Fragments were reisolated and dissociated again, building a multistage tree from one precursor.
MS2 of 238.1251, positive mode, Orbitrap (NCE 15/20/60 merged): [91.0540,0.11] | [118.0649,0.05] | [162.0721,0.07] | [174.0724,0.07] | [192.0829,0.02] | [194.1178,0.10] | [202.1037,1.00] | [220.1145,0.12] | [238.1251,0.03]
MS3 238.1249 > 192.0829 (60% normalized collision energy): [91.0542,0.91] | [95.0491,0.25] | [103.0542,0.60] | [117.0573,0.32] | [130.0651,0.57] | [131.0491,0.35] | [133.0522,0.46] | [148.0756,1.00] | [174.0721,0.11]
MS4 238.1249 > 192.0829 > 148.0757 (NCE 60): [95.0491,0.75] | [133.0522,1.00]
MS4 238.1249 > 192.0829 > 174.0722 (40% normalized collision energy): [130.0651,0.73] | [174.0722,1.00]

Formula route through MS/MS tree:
C11H17BNO4+ -(C2H6O)-> C9H11BNO3+ -(BHO2)-> C9H10NO+
C11H17BNO4+ -(C2H6O)-> C9H11BNO3+ -(H2O)-> C9H9BNO2+
- Ion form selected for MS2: [M+H]+
- Molecular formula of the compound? C11H16BNO4
- Ontology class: Benzenoids > Phenol ethers
- Structure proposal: NCC1OB(O)c2c(OCCCO)cccc21
- Library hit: Epetraborole
